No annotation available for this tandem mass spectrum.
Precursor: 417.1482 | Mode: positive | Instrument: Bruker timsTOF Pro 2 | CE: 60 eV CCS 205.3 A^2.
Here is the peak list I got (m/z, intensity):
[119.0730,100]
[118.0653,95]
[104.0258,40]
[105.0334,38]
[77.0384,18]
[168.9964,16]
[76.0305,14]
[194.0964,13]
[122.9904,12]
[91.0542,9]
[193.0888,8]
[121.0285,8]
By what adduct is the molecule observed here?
[M+H]+
Candidate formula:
C21H24N2O5S
What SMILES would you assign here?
CC(C)CNC(=O)COC(=O)c1cccc(S(=O)(=O)N2CCc3ccccc32)c1
